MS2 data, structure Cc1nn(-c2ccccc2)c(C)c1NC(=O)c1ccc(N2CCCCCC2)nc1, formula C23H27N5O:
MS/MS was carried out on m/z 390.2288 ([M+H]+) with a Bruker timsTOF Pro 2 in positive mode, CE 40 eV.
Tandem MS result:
121.0398 41 C6H5N2O+
133.0401 20 C7H5N2O+
177.1384 55 C11H17N2+
203.1188 999 C12H15N2O+
214.0978 27 C12H12N3O+
320.1499 59 C18H18N5O+
388.2138 23
390.2291 504 C23H28N5O+
